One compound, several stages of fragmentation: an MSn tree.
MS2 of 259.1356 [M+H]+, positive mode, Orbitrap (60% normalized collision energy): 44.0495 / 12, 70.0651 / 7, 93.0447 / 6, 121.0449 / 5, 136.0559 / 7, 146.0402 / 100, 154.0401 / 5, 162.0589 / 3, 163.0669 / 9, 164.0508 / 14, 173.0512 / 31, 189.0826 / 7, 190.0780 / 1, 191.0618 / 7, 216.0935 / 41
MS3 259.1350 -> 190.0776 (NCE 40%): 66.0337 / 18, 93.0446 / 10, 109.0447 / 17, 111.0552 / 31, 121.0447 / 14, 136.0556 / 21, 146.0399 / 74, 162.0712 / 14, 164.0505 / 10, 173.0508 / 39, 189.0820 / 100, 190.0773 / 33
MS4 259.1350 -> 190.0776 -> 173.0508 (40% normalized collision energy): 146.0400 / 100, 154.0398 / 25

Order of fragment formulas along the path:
C14H16FN4+ -(C4H7N)-> C10H9FN3+ -(H3N)-> C10H6FN2+
{"formula": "C14H15FN4", "smiles": "Fc1ccc(-c2cncc(N3CCNCC3)n2)cc1", "name": "2-(4-fluorophenyl)-6-(piperazin-1-yl)pyrazine"}
